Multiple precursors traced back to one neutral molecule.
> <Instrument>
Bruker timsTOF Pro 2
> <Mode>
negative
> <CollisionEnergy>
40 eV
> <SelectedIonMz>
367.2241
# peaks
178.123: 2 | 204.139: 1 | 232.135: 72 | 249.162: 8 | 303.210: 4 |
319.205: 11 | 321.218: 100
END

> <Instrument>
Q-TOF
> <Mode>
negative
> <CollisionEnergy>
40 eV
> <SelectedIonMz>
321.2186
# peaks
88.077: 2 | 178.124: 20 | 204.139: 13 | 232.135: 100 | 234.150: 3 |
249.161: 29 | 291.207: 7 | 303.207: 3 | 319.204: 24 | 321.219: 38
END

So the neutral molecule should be 322.2259 from 367.2241 as [M+HCOO]-; 322.2259 from 321.2186 as [M-H]-.
formula: C18H30N2O3
fragments: from the [M+HCOO]- precursor, 321.218 C18H29N2O3-; 303.210 C18H27N2O2-; 249.162 C14H21N2O2-; 232.135 C14H18NO2-
smiles: CC(NC(=O)C12CC3CC(CC(C3)C1)C2)C(=O)NC(C)(C)CO
